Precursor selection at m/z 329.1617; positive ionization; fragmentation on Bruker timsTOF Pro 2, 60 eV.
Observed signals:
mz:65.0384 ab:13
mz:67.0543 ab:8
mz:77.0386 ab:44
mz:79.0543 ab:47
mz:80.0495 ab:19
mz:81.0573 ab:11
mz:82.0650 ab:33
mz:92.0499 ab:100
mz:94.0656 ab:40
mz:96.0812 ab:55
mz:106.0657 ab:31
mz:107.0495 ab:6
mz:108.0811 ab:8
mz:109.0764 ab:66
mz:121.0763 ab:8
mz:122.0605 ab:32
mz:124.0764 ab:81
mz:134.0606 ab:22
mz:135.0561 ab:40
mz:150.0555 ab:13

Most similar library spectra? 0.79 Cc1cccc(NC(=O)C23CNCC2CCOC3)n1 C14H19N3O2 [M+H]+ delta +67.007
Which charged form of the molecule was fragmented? [M+H]+
Possible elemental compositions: C17H20N4O3 (+2.7 ppm), C17H28O2S2 (+4.1 ppm), C17H20F4N2 (-5.6 ppm), C12H29ClN4S2 (+6.7 ppm); 43 CHNOPSFCl formulas within 10 ppm
What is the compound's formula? C17H20N4O3
Anyone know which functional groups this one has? amide, pyridine
Any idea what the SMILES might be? Cc1cccc(NC(=O)CN(C)C(=O)c2noc3c2CCCC3)n1
Library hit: 2-[N-methyl-1-(4,5,6,7-tetrahydro-1,2-benzoxazol-3-yl)formamido]-N-(6-methylpyridin-2-yl)acetamide
